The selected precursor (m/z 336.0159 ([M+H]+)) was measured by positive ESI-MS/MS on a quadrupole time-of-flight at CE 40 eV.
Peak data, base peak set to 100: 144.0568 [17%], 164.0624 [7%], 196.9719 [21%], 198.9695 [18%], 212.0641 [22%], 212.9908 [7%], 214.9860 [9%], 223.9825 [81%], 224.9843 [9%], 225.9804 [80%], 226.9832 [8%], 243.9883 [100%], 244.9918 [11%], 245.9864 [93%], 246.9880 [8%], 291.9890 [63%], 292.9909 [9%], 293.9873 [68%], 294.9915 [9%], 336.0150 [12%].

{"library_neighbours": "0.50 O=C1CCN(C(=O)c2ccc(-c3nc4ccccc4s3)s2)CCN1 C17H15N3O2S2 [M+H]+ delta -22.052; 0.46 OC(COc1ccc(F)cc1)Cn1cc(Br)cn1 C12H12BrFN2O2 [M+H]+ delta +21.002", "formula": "C11H12BrF2N3O2", "fragments": "291.9890 C9H9BrF2N3O+; 243.9883 C8H8BrFN3+; 212.0641 C9H8F2N3O+", "smiles": "O=C(Nc1cnc(N2CCOCC2)c(Br)c1)C(F)F"}
